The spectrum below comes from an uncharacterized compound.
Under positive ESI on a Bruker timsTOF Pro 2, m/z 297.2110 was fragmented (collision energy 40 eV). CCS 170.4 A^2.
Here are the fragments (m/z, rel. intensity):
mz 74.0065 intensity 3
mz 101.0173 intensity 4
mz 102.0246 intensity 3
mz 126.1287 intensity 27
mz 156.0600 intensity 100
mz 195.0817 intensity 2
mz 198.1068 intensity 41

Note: [M+H]+ assumed; M = 297.2110 - 1.0073 = 296.2037 Da.
9 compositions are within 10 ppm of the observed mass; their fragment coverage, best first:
C15H28N4S +0.9 ppm, 99%
C13H30FN2O2P +2.8 ppm, 95%
C14H30ClFN2O +2.2 ppm, 78%
Fragment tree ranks C15H28N4S first (+0.9 ppm, RDBE 4).
Annotated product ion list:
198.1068 C9H16N3S+, loss of C6H13N
156.0600 C6H10N3S+, loss of C9H19N
126.1287 C8H16N+, loss of C7H13N3S
101.0173 C3H5N2S+, loss of C12H24N2
The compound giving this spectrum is N-[2-(azepan-1-yl)ethyl]-3-ethyl-N-(propan-2-yl)-1,2,4-thiadiazol-5-amine, C15H28N4S, SMILES CCc1nsc(N(CCN2CCCCCC2)C(C)C)n1.
